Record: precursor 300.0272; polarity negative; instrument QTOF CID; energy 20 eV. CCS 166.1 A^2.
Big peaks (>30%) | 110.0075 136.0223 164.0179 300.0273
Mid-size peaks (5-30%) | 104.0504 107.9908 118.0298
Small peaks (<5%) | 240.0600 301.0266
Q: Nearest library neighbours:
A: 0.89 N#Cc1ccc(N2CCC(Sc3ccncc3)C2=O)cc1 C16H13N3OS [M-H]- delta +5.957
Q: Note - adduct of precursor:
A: [M-H]-
Q: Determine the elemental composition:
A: C14H11N3OS2
Q: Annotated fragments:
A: 164.0179 C8H6NOS-; 136.0223 C7H6NS-; 110.0075 C5H4NS-; 107.9908 C5H2NS-
Q: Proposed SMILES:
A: N#Cc1ccsc1N1CCC(Sc2ccncc2)C1=O
Q: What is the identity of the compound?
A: 2-[2-oxo-3-(pyridin-4-ylsulfanyl)pyrrolidin-1-yl]thiophene-3-carbonitrile
